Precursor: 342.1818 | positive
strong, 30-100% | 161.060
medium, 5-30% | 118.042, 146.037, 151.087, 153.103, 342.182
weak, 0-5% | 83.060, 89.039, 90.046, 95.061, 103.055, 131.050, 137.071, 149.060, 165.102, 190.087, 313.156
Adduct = [M+H]+
Formula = C19H23N3O3
Smiles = c1(C2OCCC2CNCc2cc3cc(OC)ccc3o2)ccnn1C
Instrument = Bruker timsTOF Pro 2
Collision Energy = stepped 20/40/60 eV
Ccs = 173.4
